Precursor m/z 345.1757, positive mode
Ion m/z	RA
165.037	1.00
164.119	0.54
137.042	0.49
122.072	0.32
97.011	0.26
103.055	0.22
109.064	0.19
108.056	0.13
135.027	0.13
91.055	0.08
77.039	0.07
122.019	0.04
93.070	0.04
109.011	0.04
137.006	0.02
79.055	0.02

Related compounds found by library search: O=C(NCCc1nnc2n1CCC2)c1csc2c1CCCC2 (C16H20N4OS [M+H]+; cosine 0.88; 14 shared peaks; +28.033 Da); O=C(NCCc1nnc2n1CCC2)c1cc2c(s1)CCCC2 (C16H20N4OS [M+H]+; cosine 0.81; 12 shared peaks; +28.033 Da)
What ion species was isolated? [M+H]+
What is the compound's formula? C18H24N4OS
What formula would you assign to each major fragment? 165.037 C9H9OS+, 164.119 C9H14N3+, 137.042 C8H9S+
Tentative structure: O=C(NCCc1nnc2n1CCCCC2)c1csc2c1CCCC2
Instrument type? Bruker timsTOF Pro 2
Which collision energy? 60 eV
